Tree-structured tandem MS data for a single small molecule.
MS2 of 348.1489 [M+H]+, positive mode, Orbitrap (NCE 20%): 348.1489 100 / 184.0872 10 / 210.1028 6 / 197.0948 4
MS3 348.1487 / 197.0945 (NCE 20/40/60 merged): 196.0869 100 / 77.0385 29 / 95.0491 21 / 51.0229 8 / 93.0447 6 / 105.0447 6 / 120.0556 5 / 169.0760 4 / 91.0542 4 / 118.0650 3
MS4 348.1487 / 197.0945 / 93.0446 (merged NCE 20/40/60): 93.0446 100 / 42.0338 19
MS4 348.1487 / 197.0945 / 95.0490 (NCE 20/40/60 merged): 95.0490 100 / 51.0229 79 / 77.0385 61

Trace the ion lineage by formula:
C16H22N5O2S+, minus C4H11N2O2S gives C12H11N3+
FORMULA	C16H21N5O2S
SMILES	CN(C)S(=O)(=O)N(C)C1CN(c2ccc(-c3ccccc3)nn2)C1
